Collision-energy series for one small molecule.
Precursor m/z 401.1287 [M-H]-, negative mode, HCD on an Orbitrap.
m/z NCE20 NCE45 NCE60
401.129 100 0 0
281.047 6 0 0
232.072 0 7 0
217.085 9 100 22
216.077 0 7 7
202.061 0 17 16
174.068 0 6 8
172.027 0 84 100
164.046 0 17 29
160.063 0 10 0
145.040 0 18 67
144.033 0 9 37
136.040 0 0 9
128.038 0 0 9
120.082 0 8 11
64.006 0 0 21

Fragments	217.085 C11H11N3O2-; 202.061 C10H8N3O2-; 120.082 C8H10N-; 64.006 C3N2-
Formula	C19H22N4O4S
Smiles	c1cccc(N(CC)S(=O)(=O)c2cc(-c3[nH]ncc3C(=O)N(C)C)oc2C)c1
Name	5-{4-[ETHYL(PHENYL)SULFAMOYL]-5-METHYLFURAN-2-YL}-N,N-DIMETHYL-1H-PYRAZOLE-4-CARBOXAMIDE
